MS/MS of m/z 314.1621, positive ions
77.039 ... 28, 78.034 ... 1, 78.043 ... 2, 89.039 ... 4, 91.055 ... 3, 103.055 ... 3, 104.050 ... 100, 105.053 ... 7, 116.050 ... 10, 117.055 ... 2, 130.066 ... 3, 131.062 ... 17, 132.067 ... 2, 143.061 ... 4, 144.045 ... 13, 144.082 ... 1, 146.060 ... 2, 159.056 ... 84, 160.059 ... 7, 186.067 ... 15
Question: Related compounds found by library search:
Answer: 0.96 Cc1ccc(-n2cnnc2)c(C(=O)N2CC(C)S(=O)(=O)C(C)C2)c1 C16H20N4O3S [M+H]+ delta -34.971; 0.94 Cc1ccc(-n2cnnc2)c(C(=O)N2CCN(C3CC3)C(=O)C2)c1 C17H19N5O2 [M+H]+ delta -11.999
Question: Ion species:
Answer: [M+H]+
Question: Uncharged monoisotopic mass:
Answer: 313.1539
Question: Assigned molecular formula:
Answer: C16H19N5O2
Question: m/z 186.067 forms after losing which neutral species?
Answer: C6H12N2O
Question: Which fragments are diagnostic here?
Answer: 77.039 = phenyl
Question: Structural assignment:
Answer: Cc1ccc(-n2cnnc2)c(C(=O)N2CC(=O)N(C)C(C)C2)c1
Question: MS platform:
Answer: Bruker timsTOF Pro 2
Question: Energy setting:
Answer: 60 eV
Question: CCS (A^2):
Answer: 170.9
